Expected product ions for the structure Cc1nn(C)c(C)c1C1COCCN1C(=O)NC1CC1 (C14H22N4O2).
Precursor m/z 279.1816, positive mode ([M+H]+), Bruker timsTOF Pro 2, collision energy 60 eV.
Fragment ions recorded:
S (over 30%): 82.065 / 86.060 / 109.076 / 111.092 / 123.092
M (5 to 30%): 68.049 / 70.065 / 80.049 / 84.044 / 94.065 / 95.060 / 119.061 / 137.108 / 138.079 / 151.088 / 153.103
CCS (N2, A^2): 166.5
